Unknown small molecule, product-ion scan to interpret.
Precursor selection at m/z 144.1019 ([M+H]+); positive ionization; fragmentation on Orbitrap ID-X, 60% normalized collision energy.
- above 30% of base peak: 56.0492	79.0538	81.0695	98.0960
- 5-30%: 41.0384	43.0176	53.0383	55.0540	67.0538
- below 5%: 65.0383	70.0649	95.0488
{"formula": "C7H13NO2", "smiles": "NC1(C(=O)O)CCCCC1"}
